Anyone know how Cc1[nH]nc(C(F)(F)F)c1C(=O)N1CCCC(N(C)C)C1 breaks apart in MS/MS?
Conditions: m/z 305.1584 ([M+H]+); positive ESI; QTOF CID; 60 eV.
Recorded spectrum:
{75.004, 10}
{84.081, 67} C5H10N+
{101.020, 25}
{115.995, 7}
{134.022, 11} C5H3F3N+
{134.035, 6} C6H4N3O+
{157.021, 24} C6H3F2N2O+
{177.027, 100} C6H4F3N2O+
CCS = 161.3
